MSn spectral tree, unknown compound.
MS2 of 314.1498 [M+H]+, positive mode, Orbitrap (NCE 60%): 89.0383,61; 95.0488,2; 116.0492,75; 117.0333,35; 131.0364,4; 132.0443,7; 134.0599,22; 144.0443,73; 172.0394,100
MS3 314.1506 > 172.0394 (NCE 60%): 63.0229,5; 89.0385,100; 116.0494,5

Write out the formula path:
C17H20N3O3+ -(C7H14N2O)-> C10H6NO2+
{"formula": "C17H19N3O3", "smiles": "CN(C)C(=O)C1CCCN1C(=O)c1ocnc1-c1ccccc1"}
